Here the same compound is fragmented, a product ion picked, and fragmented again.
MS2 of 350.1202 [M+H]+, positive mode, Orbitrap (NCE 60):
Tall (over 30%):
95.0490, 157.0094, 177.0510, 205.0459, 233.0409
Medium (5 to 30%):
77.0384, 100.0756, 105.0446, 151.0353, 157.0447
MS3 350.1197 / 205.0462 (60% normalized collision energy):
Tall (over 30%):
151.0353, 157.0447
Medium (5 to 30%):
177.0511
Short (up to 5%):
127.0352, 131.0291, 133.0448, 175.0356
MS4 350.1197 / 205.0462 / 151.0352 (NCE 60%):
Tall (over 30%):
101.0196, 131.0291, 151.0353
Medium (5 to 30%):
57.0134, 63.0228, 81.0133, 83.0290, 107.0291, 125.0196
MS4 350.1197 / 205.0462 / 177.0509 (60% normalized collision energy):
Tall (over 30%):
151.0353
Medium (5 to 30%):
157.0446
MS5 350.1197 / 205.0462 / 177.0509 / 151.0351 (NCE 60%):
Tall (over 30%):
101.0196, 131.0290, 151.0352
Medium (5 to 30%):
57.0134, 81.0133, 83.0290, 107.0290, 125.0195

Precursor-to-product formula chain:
C18H18F2NO4+, minus C6H11NO3 gives C12H7F2O+, minus C3H2O gives C9H5F2+
C18H18F2NO4+, minus C6H11NO3 gives C12H7F2O+, minus CO gives C11H7F2+, minus C2H2 gives C9H5F2+
Proposed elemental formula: C18H17F2NO4. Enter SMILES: O=C(c1cc(F)c(Oc2ccccc2)c(F)c1)N1CC(O)CC1CO.
